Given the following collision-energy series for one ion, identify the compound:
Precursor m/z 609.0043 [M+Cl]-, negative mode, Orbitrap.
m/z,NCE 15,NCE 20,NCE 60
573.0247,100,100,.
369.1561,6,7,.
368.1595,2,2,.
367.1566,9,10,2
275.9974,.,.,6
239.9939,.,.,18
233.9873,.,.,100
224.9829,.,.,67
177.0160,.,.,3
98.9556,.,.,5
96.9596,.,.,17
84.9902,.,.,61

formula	C24H19Cl2F3N2O5S
smiles	FC(F)(F)Oc1ccc(S(=O)(=O)NC2COCC(n3c4ccc(Cl)cc4c4cc(Cl)ccc43)C2O)cc1
name	Anticancer agent 7
